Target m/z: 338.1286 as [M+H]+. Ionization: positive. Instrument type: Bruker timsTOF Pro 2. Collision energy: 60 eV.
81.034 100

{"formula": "C14H19N5O3S", "smiles": "CC(C)c1nnc(SCCC(=O)NC(N)=O)n1Cc1ccco1"}
